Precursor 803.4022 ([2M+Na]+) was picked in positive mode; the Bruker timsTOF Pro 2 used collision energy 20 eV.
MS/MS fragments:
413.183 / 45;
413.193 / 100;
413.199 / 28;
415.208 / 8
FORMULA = C23H26N4O2
